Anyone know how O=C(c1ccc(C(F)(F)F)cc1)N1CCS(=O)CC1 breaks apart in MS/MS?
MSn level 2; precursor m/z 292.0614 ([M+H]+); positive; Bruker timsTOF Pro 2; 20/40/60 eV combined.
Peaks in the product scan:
95.0296;6
102.0375;10 <C4H8NS+>
125.0202;3 <C7H3F2+>
145.0263;87 <C7H4F3+>
173.0217;100 <C8H4F3O+>
216.0631;15 <C10H9F3NO+>
274.0509;3 <C12H11F3NOS+>
292.0608;17 <C12H13F3NO2S+>
Collision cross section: 161.5
